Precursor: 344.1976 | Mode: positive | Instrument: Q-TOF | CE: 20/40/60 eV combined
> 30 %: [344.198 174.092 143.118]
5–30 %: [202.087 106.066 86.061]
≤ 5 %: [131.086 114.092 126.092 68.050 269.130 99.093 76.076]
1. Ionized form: [M+H]+
2. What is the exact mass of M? 343.1896
3. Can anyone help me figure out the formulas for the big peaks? 202.087 C12H12NO2+, 174.092 C11H12NO+, 143.118 C7H15N2O+, 106.066 C7H8N+, 86.061 C4H8NO+
4. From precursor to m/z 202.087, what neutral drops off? C7H14N2O
5. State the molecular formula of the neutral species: C19H25N3O3
6. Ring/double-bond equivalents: 9
7. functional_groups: amide; lactam; tertiary amine; benzene ring; morpholine; pyrrolidine
8. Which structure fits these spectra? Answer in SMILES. CN1CCOC2CN(C(=O)Cc3ccc(N4CCCC4=O)cc3)CC21
